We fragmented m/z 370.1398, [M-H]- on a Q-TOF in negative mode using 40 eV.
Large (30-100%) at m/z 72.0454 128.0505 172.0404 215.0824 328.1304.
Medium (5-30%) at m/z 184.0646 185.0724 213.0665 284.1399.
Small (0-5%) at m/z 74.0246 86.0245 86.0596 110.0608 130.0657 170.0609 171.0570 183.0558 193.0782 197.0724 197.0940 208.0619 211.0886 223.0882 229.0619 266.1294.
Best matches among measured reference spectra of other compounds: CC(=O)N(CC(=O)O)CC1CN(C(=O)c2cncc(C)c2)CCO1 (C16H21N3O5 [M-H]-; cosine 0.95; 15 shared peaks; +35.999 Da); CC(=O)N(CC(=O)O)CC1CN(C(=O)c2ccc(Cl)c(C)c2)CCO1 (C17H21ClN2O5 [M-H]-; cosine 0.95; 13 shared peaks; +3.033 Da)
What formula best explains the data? C19H21N3O5
Q: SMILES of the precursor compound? CC(=O)N(CC(=O)O)CC1CN(C(=O)c2ccc3ncccc3c2)CCO1
